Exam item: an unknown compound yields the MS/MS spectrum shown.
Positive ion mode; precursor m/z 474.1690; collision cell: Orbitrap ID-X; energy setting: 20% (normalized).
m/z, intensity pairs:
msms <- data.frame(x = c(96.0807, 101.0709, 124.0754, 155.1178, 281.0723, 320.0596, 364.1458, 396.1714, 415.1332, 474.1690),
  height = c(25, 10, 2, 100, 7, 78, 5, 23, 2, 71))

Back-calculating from [M+H]+, 474.1690 - 1.0073 yields a neutral mass of 473.1617 Da.
Of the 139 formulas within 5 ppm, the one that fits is C23H25ClFN5O3 (-2.7 ppm, RDBE 13).
Fragment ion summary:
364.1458 C21H19FN3O2+, loss of C2H7ClN2O
320.0596 C15H12ClFN3O2+, loss of C8H14N2O
281.0723 C16H10FN2O2+, loss of C7H16ClN3O
155.1178 C8H15N2O+, loss of C15H11ClFN3O2
101.0709 C4H9N2O+, loss of C19H17ClFN3O2
96.0807 C6H10N+, loss of C17H16ClFN4O3
Assign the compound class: Amino acids, peptides, and analogues
The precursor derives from Sapitinib (C23H25ClFN5O3), SMILES CNC(=O)CN1CCC(Oc2cc3c(Nc4cccc(Cl)c4F)ncnc3cc2OC)CC1.
